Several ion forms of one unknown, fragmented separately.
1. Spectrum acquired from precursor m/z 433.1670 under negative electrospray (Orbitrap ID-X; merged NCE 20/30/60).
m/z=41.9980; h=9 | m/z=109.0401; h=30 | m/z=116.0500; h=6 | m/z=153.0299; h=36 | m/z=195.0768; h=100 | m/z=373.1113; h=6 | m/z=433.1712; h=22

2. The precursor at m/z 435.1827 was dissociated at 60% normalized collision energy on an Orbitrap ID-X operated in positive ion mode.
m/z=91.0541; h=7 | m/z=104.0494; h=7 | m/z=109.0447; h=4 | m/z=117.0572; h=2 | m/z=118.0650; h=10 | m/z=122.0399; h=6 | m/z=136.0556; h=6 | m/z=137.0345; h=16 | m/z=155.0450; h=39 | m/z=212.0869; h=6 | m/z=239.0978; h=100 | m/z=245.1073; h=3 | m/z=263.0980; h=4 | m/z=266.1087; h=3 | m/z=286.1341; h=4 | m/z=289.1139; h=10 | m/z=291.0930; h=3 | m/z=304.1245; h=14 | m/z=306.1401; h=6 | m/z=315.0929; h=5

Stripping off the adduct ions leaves 434.1743 from 433.1670 as [M-H]-, 434.1754 from 435.1827 as [M+H]+.
Question: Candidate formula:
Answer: C24H23FN4O3
Question: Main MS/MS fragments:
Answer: from the [M-H]- precursor, 195.0768 C9H11N2O3-; 153.0299 C6H5N2O3-; 109.0401 C5H5N2O-; 41.9980 CNO-
Question: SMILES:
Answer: CC1=C(C(=O)OC(C)C)C(c2cn(-c3ccccc3)nc2-c2ccc(F)cc2)NC(=O)N1
